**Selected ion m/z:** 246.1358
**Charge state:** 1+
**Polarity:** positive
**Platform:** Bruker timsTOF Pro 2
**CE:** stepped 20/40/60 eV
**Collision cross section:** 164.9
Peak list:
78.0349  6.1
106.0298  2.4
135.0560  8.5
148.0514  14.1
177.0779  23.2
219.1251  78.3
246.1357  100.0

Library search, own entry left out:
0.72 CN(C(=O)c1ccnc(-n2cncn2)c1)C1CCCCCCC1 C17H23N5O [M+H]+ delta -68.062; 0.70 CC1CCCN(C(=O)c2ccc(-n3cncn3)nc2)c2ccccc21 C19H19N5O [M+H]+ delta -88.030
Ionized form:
[M+H]+
What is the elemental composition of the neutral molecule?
C12H15N5O
Major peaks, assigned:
135.0560 C7H7N2O+; 78.0349 C5H4N+
Top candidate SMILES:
CC(C)N(C)C(=O)c1ccc(-n2cncn2)nc1
